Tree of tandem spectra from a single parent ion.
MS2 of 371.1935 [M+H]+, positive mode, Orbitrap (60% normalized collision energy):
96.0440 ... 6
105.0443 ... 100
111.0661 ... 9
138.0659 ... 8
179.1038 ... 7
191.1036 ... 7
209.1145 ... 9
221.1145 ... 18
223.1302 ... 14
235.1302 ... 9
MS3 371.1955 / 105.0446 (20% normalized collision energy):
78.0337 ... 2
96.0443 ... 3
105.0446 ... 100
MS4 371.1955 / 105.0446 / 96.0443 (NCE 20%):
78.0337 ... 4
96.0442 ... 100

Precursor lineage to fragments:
C17H23N8O2+, minus C11H18N6O2 gives C6H5N2+
Formula: C17H22N8O2. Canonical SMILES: C(=NNc1nc(N2CCOCC2)nc(N2CCOCC2)n1)c1ccccn1.
